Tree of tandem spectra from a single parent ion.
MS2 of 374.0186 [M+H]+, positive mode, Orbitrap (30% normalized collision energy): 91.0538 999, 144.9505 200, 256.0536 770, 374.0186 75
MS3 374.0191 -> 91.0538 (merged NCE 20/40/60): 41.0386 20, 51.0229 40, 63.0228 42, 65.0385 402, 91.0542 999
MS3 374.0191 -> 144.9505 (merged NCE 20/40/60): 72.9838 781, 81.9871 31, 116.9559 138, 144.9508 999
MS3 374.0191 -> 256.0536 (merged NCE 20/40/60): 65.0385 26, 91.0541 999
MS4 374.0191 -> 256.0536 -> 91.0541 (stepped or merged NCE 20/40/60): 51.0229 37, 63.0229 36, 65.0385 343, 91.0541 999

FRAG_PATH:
C17H13ClN3OS2+ -(C10H6ClN3OS2)-> C7H7+
C17H13ClN3OS2+ -(C12H11N3S)-> C5H2ClOS+
C17H13ClN3OS2+ -(C4H3ClS)-> C13H10N3OS+ -(C6H3N3OS)-> C7H7+
Question: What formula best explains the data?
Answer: C17H12ClN3OS2
Question: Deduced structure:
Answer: N#Cc1c(NCc2ccccc2)sc(C(=O)c2ccc(Cl)s2)c1N
